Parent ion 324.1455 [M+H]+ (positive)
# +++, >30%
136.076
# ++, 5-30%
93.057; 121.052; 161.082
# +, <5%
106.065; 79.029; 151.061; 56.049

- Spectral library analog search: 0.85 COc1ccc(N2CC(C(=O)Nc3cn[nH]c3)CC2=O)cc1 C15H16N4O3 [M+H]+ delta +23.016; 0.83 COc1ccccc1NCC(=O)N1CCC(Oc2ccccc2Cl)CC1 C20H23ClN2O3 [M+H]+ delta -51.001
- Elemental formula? C17H17N5O2
- Write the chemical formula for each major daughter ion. 161.082 C8H9N4+; 136.076 C8H10NO+; 93.057 C6H7N+
- Which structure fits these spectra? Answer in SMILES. N(C(=O)c1ccc2nnc(C3CC3)n2n1)c1ccc(OC)cc1C
- MS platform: Orbitrap ID-X
- CE: 60% (normalized)
